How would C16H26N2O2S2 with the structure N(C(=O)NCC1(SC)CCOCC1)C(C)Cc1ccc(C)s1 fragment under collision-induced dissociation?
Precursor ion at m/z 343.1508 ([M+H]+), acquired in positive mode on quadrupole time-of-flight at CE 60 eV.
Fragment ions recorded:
strong (>30%): 97.0653 [C6H9O+] 111.0270 [C6H7S+]
medium (5-30%): 67.0547 [C5H7+] 77.0388 [C6H5+] 79.0544 [C6H7+] 97.0111 [C5H5S+] 115.0584 [C6H11S+] 139.0583 [C8H11S+]
